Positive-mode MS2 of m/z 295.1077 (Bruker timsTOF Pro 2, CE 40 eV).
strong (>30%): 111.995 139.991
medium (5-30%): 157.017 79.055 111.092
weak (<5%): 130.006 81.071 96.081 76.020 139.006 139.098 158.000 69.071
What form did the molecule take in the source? [M+H]+. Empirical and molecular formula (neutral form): C12H15ClN6O. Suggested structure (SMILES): CCC(CC)(NC(=O)c1ccc(Cl)cn1)c1nnn[nH]1.
